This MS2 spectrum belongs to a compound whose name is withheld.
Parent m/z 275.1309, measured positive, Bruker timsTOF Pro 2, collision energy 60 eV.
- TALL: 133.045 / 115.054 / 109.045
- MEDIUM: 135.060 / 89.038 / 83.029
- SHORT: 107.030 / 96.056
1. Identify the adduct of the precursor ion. [M+H]+
2. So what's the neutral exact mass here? 274.1230
3. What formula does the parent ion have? C14H16FN4O+
4. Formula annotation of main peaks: 135.060 C9H8F+, 133.045 C9H6F+, 115.054 C9H7+, 109.045 C7H6F+, 89.038 C7H5+
5. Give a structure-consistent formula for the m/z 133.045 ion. C9H6F+
6. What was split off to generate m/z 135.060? C5H8N4O
7. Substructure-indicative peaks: 109.045 = fluorobenzyl
8. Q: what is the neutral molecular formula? C14H15FN4O
9. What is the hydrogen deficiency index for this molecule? 9
10. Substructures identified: amide; benzene ring; aryl fluoride
11. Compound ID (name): 1-(3-fluorophenyl)-N-[1-(1H-1,2,4-triazol-3-yl)ethyl]cyclopropane-1-carboxamide
12. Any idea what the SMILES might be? CC(NC(=O)C1(c2cccc(F)c2)CC1)c1nc[nH]n1
